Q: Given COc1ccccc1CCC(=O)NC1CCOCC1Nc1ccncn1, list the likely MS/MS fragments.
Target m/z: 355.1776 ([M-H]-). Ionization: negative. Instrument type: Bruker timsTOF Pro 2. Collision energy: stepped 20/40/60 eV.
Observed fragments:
m/z          Relative     label
355.1778     999          C19H23N4O3-
193.1100     928          C9H13N4O-
120.0568     161          C6H6N3-
94.0418      107          C4H4N3-
146.0724     66           C8H8N3-
93.0461      49           C5H5N2-
Ion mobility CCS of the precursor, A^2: 185.6
